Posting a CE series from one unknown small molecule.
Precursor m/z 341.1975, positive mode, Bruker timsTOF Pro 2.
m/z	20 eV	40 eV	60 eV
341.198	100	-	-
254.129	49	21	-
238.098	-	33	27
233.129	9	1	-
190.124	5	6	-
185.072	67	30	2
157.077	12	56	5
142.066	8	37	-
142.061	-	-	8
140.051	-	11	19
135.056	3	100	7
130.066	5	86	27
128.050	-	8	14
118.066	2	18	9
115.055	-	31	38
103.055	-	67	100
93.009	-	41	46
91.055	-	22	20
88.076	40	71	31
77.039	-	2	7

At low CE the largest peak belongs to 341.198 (C19H25N4O2+); by high CE, 103.055 (C8H7+) is largest.
ADDUCT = [M+H]+
FORMULA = C19H24N4O2
SMILES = N1(C(CNc2oc(C(C)C)nc2C#N)c2ccccc2)CCOCC1
